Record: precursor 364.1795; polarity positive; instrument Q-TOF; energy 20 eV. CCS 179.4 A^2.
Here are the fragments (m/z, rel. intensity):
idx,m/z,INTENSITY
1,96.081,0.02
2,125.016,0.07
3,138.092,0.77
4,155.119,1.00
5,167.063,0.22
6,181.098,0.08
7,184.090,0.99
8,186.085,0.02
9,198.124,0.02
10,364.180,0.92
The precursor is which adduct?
[M+H]+
Based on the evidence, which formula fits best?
C19H26ClN3O2
Propose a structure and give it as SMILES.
c1ccc(Cl)cc1C(C)(C)CNC(=O)NC(C)Cc1c(C)noc1C
Can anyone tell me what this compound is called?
1-[2-(3-chlorophenyl)-2-methylpropyl]-3-[1-(3,5-dimethyl-1,2-oxazol-4-yl)propan-2-yl]urea
